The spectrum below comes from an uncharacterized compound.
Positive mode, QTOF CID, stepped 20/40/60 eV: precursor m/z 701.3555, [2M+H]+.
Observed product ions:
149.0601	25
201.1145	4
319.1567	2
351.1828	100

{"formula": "C20H22N4O2", "smiles": "COCc1ccc(C(=O)N2CCC(c3nnc4ccccn34)CC2)cc1"}
